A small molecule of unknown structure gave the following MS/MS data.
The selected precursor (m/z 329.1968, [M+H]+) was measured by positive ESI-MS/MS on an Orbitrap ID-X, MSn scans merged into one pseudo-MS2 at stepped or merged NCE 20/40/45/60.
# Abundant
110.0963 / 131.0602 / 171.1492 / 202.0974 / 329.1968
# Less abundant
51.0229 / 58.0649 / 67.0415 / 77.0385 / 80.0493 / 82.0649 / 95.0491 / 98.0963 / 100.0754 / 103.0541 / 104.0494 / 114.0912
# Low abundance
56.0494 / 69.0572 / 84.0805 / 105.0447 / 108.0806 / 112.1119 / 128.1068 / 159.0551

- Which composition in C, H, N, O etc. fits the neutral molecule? C18H24N4O2
- 2D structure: CCN1CCC2OCCN(C(=O)Cc3ccc4cn[nH]c4c3)C2C1
